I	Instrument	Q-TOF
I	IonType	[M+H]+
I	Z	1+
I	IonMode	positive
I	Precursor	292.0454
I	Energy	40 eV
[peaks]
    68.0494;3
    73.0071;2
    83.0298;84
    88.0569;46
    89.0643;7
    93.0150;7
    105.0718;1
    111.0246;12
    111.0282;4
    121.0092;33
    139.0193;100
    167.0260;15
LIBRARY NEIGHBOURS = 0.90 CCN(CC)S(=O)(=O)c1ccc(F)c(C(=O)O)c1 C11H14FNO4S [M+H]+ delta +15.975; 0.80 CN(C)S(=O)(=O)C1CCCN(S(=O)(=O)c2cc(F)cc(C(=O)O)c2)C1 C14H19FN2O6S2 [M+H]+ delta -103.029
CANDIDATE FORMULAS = C11H11F2NO4S (+1.5 ppm), C7H10FN7OS2 (+3.1 ppm), C9H14ClF3NO2P (-7.4 ppm); 53 CHNOPSFCl formulas within 10 ppm
FORMULA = C11H11F2NO4S
GROUPS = carboxylic acid; sulfonamide; benzene ring; pyrrolidine; aryl fluoride
SMILES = O=C(O)c1ccc(S(=O)(=O)N2CCC(F)C2)cc1F
